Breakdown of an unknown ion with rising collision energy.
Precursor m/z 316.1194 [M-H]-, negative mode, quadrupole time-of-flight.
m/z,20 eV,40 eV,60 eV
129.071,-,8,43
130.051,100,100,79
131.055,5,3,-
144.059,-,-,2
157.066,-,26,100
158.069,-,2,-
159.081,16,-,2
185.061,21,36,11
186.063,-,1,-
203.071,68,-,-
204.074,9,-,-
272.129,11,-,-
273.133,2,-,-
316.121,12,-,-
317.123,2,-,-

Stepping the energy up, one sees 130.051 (C5H8NO3-) lose its lead to 157.066 (C11H9O-).
{"formula": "C17H19NO5", "smiles": "c1oc2c(C)c(C)ccc2c1CC(=O)N1CCOCC1C(=O)O"}
